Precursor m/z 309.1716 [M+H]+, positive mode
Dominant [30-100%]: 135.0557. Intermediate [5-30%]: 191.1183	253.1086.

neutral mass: 308.1637
candidate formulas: C18H20N4O (+2.0 ppm), C8H18F2N10O (+3.3 ppm), C11H17FN10 (+7.0 ppm), C15H30ClO2P (-9.3 ppm), C16H30Cl2O (-9.9 ppm); 25 CHNOPSFCl formulas within 10 ppm
formula: C18H20N4O
neutral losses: C4H8 (butene) to 253.1086
smiles: CC(C)(C)n1nc(C(=O)Nc2ccccc2C#N)cc1C1CC1
instrument: Bruker timsTOF Pro 2
collision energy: 20 eV
ccs: 179.0
